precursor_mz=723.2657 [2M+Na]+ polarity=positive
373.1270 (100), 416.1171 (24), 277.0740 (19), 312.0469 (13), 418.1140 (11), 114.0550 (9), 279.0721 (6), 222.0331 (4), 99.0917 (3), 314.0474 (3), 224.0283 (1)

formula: C19H18N4O3
fragments: 373.1270 C19H18N4NaO3+
smiles: CCCNC(=O)c1ccccc1NC(=O)c1cc(-c2ccncc2)on1
instrument: Bruker timsTOF Pro 2
collision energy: 20/40/60 eV combined
ccs: 270.1
